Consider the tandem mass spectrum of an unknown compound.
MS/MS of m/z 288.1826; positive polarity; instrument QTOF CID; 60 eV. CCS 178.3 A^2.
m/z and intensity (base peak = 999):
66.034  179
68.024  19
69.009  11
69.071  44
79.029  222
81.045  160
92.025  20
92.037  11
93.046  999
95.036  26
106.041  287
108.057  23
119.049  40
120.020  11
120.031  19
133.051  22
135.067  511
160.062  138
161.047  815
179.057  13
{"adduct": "[M+H]+", "fragments": "161.047 C7H5N4O+; 160.062 C7H6N5+; 135.067 C6H7N4+; 69.071 C5H9+; 66.034 C4H4N+", "formula": "C15H21N5O", "rdbe": "8", "groups": "amide, pyrimidine", "smiles": "Cc1ccnc2nc(C(=O)NCCCC3CCCC3)nn12"}
